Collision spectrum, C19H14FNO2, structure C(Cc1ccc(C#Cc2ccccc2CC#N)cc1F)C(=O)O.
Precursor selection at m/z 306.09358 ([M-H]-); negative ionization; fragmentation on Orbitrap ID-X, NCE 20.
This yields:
strong (above 30% of base peak): [286.08621 [C19H12NO2-]]
medium (5-30%): [258.09137 [C18H12NO-] / 259.07532 [C18H11O2-]]
weak (below 5%): [242.09692 [C18H12N-]]
